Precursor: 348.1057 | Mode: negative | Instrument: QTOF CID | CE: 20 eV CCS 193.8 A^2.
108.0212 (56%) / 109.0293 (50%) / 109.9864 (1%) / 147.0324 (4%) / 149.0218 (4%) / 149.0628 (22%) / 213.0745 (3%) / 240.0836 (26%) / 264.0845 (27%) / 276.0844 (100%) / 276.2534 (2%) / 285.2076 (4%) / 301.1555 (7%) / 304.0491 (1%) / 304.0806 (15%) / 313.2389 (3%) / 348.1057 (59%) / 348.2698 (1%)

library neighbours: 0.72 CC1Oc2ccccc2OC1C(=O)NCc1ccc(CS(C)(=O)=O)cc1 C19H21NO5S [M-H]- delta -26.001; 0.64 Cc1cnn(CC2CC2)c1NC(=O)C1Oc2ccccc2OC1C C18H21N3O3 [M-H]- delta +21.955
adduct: [M-H]-
neutral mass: 349.1126
formula: C18H17F2NO4
fragments: 304.0806 C16H12F2NO3-, 276.0844 C15H12F2NO2-, 240.0836 C12H12F2NO2-, 109.0293 C6H5O2-, 108.0212 C6H4O2-
smiles: CC1Oc2ccccc2OC1C(=O)NCc1ccc(OC(F)F)cc1
